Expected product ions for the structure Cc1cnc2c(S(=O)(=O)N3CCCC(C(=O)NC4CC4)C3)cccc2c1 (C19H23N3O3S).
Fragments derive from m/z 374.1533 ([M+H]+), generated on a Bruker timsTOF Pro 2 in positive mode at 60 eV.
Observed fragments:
peak_mz,abundance
142.066,100.0
115.055,92.6
84.081,5.4
140.050,4.5
141.058,4.5
206.027,4.4
174.038,3.9
82.065,3.8
